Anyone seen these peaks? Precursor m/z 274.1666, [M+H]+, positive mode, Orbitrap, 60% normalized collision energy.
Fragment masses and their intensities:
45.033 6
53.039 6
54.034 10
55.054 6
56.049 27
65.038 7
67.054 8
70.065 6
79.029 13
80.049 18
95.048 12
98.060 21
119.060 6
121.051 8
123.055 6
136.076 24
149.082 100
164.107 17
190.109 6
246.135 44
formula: C14H19N5O
smiles: CCc1nnc2ccc(N3CCOC4(CCC4)C3)nn12
